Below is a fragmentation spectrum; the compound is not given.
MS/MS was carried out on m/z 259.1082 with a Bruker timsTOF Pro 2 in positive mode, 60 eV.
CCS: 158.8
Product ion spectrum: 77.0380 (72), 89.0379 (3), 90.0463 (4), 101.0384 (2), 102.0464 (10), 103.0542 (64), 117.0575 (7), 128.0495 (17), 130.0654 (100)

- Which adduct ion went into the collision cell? [M+H]+
- Which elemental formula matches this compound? C14H14N2O3
- In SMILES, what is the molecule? O=C(O)C1CN(C(=O)Cn2ccc3ccccc32)C1
